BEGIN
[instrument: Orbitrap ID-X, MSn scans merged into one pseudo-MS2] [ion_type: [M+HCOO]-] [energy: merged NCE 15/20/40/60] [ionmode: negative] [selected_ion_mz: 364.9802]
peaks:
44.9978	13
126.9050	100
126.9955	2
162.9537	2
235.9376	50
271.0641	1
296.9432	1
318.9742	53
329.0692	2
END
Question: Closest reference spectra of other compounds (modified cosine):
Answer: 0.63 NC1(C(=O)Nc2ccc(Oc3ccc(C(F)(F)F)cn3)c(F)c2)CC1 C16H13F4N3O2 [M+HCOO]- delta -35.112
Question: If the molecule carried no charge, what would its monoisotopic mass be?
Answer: 319.9822
Question: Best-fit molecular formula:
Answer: C10H10FIN2O
Question: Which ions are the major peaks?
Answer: 318.9742 C10H9FIN2O-, 235.9376 C6H4FIN-, 126.9050 I-
Question: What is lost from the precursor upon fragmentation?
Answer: CH2O2 (formic acid from the adduct) to 318.9742
Question: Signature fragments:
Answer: 126.9050 = iodide
Question: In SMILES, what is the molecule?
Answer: O=C(Nc1ccc(I)cc1F)NC1CC1
Question: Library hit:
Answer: 1-Cyclopropyl-3-(2-fluoro-4-iodophenyl)urea
